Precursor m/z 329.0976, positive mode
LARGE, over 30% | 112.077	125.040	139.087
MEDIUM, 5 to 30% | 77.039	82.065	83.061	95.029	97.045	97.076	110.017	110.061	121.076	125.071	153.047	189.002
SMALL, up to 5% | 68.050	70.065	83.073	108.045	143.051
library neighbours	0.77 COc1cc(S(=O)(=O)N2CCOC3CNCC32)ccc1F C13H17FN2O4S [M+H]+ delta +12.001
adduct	[M+H]+
candidate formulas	C22H13FO2 (+1.1 ppm), C12H11F3N6O2 (+2.3 ppm), C8H16F4N2O7 (+2.9 ppm), C14H17FN2O4S (+3.1 ppm), C11H21FN2O4S2 (-7.2 ppm); 80 CHNOPSFCl formulas within 10 ppm
formula	C14H17FN2O4S
precursor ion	C14H18FN2O4S+
rdbe	7
smiles	c1(C)noc(C)c1CN(C)S(=O)(=O)c1ccc(F)c(OC)c1
instrument	Bruker timsTOF Pro 2
collision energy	40 eV
ccs	173.0
